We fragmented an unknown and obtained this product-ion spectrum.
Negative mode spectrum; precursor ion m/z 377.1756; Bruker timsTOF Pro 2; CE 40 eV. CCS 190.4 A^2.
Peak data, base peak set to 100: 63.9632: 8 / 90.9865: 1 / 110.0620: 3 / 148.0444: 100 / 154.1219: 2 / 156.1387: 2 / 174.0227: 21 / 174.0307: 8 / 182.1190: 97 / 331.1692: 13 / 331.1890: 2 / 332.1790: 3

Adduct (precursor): [M+HCOO]-
Neutral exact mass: 332.1770
The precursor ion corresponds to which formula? C16H29N2O6S-
Fragment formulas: 331.1692 C15H27N2O4S-, 182.1190 C10H16NO2-, 174.0227 C6H8NO3S-, 148.0444 C5H10NO2S-, 63.9632 O2S-
Determine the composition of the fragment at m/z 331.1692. C15H27N2O4S-
What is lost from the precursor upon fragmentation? CH2O2 (formic acid from the adduct) to 331.1692
What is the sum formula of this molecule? C15H28N2O4S
What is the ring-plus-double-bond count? 3
Which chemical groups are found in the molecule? alcohol; urea
Please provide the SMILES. CC(CO)(NC(=O)NCC1CCS(=O)(=O)C1)C1CCCCC1
